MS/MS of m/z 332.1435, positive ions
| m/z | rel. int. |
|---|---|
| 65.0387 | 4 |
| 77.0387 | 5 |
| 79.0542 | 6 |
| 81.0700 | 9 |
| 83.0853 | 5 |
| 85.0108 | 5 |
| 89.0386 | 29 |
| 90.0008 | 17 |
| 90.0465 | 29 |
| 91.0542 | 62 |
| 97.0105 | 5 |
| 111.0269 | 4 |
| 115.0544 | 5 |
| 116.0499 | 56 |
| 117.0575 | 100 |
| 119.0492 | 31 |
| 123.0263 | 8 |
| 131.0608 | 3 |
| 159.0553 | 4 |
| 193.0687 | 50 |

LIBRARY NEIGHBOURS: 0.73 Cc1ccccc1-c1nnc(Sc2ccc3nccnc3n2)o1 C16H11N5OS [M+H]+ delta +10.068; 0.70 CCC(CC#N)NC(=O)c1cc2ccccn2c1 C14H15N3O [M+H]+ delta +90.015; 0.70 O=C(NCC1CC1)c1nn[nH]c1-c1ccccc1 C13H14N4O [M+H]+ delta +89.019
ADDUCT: [M+H]+
CANDIDATE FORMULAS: C17H21N3O2S (+2.3 ppm), C13H25Cl2F2N3 (-9.5 ppm), C16H20F3NO3 (-10.0 ppm); 55 CHNOPSFCl formulas within 10 ppm
FORMULA: C17H21N3O2S
NAME: N-cyclohexyl-2-{[5-(2-methylphenyl)-1,3,4-oxadiazol-2-yl]sulfanyl}acetamide
SMILES: Cc1ccccc1-c1nnc(SCC(=O)NC2CCCCC2)o1
INSTRUMENT: Bruker timsTOF Pro 2
COLLISION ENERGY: 60 eV
CCS: 187.0
